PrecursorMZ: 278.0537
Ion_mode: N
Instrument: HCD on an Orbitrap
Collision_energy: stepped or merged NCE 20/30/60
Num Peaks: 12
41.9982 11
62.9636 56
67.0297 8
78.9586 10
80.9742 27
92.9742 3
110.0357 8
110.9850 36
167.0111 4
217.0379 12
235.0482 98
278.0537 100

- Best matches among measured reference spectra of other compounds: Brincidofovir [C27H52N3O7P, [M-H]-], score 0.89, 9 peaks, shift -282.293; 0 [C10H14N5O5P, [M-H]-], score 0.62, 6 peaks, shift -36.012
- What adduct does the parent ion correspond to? [M-H]-
- Possible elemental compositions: C10H15ClFN3OS (+0.5 ppm), C8H14N3O6P (-3.7 ppm), C7H13ClF3N3O3 (+4.4 ppm); 19 CHNOPSFCl formulas within 5 ppm
- From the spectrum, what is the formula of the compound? C8H14N3O6P
- Substructures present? alcohol, pyrimidine
- Deduced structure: Nc1ccn(CC(CO)OCP(=O)(O)O)c(=O)n1
- State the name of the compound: Cidofovir
